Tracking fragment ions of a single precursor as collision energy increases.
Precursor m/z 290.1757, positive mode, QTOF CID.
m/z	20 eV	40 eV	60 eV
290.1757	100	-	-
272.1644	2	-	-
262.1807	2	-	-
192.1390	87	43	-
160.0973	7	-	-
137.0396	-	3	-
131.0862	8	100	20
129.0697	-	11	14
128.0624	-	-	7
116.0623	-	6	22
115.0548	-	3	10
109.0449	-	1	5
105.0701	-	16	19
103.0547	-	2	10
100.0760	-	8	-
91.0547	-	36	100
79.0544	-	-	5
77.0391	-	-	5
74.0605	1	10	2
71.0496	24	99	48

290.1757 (C17H24NO3+) is most intense at low collision energy but is overtaken by 91.0547 (C7H7+) at high collision energy.
1. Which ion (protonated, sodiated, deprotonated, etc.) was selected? [M+H]+
2. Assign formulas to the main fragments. 192.1390 C12H18NO+; 131.0862 C10H11+; 129.0697 C10H9+; 116.0623 C9H8+; 115.0548 C9H7+; 105.0701 C8H9+; 91.0547 C7H7+; 71.0496 C4H7O+
3. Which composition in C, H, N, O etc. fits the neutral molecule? C17H23NO3
4. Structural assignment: O=C(C1CCCO1)N1CCOC(CCc2ccccc2)C1
